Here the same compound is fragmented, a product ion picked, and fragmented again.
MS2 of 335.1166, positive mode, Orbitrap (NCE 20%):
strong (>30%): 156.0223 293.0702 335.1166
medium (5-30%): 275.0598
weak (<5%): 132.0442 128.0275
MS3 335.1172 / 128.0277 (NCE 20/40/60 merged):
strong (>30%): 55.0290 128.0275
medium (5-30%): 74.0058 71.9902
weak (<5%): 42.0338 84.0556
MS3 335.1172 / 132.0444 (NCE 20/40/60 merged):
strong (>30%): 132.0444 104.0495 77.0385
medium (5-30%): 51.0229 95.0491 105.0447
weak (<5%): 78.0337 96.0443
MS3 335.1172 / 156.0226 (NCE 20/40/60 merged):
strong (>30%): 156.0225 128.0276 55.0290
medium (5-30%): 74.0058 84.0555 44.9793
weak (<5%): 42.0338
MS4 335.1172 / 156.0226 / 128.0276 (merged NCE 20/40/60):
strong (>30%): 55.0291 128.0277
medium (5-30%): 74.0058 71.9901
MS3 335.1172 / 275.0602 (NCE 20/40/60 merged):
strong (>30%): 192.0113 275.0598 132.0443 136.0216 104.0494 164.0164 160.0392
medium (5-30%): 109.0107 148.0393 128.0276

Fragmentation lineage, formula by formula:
C15H19N4O3S+, minus C11H13NO3 gives C4H6N3S+
C15H19N4O3S+, minus C7H13N3O2S gives C8H6NO+
C15H19N4O3S+, minus C10H13NO2 gives C5H6N3OS+, minus CO gives C4H6N3S+
C15H19N4O3S+, minus C3H8O gives C12H11N4O2S+
adduct	[M+H]+
formula	C15H18N4O3S
smiles	c1c(NC(=O)CSc2nncn2C)cccc1C(=O)OC(C)C
